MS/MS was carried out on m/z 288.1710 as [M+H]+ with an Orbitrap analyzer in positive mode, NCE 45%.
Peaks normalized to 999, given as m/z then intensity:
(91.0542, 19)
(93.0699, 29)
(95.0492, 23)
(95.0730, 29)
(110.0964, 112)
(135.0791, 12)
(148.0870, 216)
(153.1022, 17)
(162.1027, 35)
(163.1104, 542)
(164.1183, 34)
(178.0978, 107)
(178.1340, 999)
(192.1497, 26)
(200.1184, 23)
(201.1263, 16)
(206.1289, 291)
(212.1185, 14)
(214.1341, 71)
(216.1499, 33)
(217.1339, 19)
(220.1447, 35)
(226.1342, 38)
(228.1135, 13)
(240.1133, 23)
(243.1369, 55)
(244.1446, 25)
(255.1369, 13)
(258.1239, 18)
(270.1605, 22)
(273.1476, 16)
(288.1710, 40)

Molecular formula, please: C16H21N3O2. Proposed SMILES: CC(C)(C)c1ccnc(N2CCOC(c3ccco3)C2)n1.
